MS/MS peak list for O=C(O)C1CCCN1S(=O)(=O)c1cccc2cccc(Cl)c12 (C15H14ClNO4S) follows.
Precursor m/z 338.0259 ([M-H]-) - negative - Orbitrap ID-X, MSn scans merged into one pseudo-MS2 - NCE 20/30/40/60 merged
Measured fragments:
strong (>30%): 161.015 [C5H7NO3S-] 177.010 224.976
medium (5-30%): 205.005 338.023
